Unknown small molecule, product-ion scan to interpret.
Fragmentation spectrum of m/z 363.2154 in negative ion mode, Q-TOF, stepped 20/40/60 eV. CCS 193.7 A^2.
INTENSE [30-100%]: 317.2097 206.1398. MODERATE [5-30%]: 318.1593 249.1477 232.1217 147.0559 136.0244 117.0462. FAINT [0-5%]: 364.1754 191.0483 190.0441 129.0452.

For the [M+HCOO]- case the neutral comes to 363.2154 - 44.9982 = 318.2172 Da.
Within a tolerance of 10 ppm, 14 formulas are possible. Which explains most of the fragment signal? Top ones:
C16H26N6O +1.2 ppm, 95%
C14H31N4O2P -4.0 ppm, 83%
C15H30N2O5 +5.4 ppm, 82%
The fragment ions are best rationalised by C16H26N6O (delta +1.2 ppm, RDBE 7).
Going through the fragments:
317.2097 C16H25N6O-, loss of formic acid from the adduct (CH2O2)
249.1477 C11H17N6O-, loss of C6H10O2
232.1217 C11H14N5O-, loss of C6H13NO2
206.1398 C10H16N5-, loss of C7H11NO3
129.0452 C8H5N2-, loss of C9H22N4O3
117.0462 C7H5N2-, loss of C10H22N4O3
Cleavage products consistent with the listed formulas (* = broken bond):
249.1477 *NC(=O)NCC1CCCN1c1cc(NC)ncn1
232.1217 *C(=O)NCC1CCCN1c1cc(NC)ncn1
206.1398 *NCC1CCCN1c1cc(NC)ncn1
Candidate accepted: CNc1cc(N2CCCC2CNC(=O)NCC=C(C)C)ncn1, C16H26N6O.
